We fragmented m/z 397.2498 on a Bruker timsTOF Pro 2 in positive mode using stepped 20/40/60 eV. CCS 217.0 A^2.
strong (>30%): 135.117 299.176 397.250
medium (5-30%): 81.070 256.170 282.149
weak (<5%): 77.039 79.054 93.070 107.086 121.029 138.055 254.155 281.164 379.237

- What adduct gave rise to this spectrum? [M+H]+
- Enter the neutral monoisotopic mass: 396.2413
- What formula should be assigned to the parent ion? C24H33N2O3+
- Determine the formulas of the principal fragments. 299.176 C18H23N2O2+, 282.149 C18H20NO2+, 135.117 C10H15+
- What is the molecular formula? C24H32N2O3
- Rings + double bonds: 10
- Translate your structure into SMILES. O=C(NC1CCC(O)CC1)c1ccc(NC(=O)C23CC4CC(CC(C4)C2)C3)cc1
